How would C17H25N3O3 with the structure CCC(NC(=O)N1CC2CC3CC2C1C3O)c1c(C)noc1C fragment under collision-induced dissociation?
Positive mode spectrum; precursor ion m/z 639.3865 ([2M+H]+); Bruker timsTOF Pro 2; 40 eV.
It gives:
223.1446,999 (C12H19N2O2+)
166.0869,188 (C9H12NO2+)
320.1962,134 (C17H26N3O3+)
138.0917,54 (C8H12NO+)
